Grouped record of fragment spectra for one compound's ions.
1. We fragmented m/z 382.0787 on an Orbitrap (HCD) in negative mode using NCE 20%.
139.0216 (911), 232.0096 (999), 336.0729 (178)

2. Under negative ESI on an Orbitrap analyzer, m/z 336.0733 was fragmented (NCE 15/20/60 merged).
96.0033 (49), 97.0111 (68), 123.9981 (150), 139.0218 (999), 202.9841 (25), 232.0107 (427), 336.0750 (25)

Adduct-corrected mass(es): 337.0805 from 382.0787 as [M+HCOO]-; 337.0806 from 336.0733 as [M-H]-.
Q: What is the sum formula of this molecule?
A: C16H19NO3S2
Q: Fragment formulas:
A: from the [M+HCOO]- precursor, 336.0729 C16H18NO3S2-
Q: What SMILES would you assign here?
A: C(C)(=O)c1ccc(CCNS(=O)(=O)CCc2ccccc2)s1
